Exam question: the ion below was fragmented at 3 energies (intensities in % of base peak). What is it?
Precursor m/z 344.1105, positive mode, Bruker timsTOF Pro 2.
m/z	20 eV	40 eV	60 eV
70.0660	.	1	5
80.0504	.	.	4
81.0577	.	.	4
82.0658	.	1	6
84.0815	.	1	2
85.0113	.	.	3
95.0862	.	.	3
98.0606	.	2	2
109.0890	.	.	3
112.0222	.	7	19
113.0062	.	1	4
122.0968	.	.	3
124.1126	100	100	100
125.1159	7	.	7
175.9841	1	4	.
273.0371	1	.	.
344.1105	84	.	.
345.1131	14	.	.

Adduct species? [M+H]+. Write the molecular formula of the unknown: C14H21N3O3S2. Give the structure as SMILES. NS(=O)(=O)c1ccc(CNC(=O)C(C2CC2)N2CCCC2)s1. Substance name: 2-cyclopropyl-2-(pyrrolidin-1-yl)-N-[(5-sulfamoylthiophen-2-yl)methyl]acetamide.
